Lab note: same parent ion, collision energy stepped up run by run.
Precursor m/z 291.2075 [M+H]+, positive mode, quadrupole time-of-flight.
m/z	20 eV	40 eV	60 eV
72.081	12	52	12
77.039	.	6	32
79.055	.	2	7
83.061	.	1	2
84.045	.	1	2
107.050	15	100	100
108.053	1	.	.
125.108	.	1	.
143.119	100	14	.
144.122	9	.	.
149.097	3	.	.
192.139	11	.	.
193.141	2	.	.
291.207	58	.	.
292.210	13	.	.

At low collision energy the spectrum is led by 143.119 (C7H15N2O+); at high energy, 107.050 (C7H7O+) takes over.
1. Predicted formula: C17H26N2O2
2. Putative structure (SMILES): CC(CCc1ccc(O)cc1)NC1CCN(C(C)C)C1=O
